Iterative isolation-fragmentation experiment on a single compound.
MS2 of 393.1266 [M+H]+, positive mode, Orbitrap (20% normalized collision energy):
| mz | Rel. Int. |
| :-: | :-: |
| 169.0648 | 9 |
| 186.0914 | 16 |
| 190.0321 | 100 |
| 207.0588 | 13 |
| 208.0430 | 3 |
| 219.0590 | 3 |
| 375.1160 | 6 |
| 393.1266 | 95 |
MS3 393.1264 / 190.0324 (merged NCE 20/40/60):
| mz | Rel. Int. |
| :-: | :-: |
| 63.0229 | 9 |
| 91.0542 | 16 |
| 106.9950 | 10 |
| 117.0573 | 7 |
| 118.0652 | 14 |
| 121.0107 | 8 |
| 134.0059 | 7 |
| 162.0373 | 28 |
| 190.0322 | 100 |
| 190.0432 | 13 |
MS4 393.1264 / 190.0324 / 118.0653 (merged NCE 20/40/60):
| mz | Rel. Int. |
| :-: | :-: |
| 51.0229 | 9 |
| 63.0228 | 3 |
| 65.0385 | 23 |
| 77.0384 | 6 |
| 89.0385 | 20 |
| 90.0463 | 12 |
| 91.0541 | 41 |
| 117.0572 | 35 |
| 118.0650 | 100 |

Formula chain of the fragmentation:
C22H21N2O3S+, minus C12H13NO2 gives C10H8NOS+
Q: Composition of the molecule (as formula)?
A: C22H20N2O3S
Q: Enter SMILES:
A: CCc1nc2ccc(C(=O)N3CCC4(CC3)OC(=O)c3ccccc34)cc2s1
